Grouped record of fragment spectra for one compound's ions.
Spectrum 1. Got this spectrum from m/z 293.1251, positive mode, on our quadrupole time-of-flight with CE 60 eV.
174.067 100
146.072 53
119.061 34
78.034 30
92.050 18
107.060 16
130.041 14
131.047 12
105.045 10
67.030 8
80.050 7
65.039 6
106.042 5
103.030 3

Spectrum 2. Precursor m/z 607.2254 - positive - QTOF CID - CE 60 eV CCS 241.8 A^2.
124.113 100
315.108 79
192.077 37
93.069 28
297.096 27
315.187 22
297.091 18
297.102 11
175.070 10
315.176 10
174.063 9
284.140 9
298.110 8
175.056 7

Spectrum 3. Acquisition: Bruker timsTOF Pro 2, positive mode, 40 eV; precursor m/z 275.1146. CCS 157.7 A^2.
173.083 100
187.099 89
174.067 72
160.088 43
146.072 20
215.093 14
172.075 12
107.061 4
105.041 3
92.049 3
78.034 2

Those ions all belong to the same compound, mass 292.1178 from 293.1251 as [M+H]+; 292.1181 from 607.2254 as [2M+Na]+; 292.1179 from 275.1146 as [M+H-H2O]+.
Give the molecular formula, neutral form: C13H16N4O4
Which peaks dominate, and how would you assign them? from the [M+H]+ precursor, 174.067 C9H8N3O+; 146.072 C8H8N3+; 130.041 C7H4N3+
Write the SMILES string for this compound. COC(=O)C(CO)NC(=O)c1cnn2c(C)cc(C)nc12
